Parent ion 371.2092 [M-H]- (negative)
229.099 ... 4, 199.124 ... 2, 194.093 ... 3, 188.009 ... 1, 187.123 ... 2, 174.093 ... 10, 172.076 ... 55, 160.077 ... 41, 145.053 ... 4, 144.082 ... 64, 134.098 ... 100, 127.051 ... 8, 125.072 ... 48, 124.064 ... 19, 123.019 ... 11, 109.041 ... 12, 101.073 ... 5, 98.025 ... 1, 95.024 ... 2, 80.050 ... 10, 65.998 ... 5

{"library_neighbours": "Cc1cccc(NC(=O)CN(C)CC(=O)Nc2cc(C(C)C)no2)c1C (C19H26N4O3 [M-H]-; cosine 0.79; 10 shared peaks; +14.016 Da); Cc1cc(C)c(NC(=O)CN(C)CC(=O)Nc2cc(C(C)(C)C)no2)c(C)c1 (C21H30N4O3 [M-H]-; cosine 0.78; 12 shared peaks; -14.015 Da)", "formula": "C20H28N4O3", "smiles": "Cc1cc(C)c(NC(=O)CN(C)CC(=O)Nc2cc(C(C)C)no2)c(C)c1", "instrument": "Bruker timsTOF Pro 2", "collision_energy": "60 eV", "ccs": "198.2"}
